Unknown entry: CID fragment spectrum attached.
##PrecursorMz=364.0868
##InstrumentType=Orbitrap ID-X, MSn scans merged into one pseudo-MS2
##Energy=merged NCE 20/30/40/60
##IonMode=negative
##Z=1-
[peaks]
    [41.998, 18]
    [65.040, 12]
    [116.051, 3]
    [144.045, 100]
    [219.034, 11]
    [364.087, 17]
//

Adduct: [M-H]-
Fragments: 219.034 C9H7N4OS-; 144.045 C9H6NO-; 41.998 CNO-
Diagnostic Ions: 41.998 = cyanate
Formula: C18H15N5O2S
Rdbe: 14
Smiles: O=C(Cc1csc(-c2ncccn2)n1)NCc1ccc2c(c1)CC(=O)N2
